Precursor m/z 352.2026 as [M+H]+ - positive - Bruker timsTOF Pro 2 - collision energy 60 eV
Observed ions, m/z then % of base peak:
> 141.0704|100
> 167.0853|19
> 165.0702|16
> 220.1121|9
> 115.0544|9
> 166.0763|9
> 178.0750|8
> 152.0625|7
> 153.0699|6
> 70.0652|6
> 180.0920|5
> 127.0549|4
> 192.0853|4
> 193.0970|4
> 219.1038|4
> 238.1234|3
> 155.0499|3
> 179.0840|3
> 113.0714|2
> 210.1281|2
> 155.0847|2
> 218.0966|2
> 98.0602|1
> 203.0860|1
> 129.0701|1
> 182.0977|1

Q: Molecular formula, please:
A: C21H25N3O2
Q: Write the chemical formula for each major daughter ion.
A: 220.1121 C16H14N+; 178.0750 C9H10N2O2+; 167.0853 C13H11+; 166.0763 C13H10+; 165.0702 C13H9+; 153.0699 C12H9+; 152.0625 C12H8+; 141.0704 C11H9+
Q: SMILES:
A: CN1CCC(NC(=O)N2CCCC2Cc2ccc3ccccc3c2)C1=O
